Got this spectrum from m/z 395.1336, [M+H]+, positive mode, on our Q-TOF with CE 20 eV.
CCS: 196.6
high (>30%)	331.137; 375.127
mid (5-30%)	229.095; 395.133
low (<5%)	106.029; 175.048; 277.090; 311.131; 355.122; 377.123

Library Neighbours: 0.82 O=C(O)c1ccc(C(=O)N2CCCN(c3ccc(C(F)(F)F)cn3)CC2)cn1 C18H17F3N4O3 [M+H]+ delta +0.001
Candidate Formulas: C13H28Cl2N2O7 (-2.6 ppm), C18H17F3N4O3 (+2.7 ppm), C14H24FN4O4PS (+5.9 ppm), C13H28FO8PS (+9.3 ppm); 164 CHNOPSFCl formulas within 10 ppm
Formula: C18H17F3N4O3
Precursor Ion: C18H18F3N4O3+
Neutral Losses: FH (hydrogen fluoride) to 375.127
Rdbe: 11
Smiles: O=C(NC1CCN(c2ccc(C(F)(F)F)cn2)CC1)c1ccc(C(=O)O)nc1
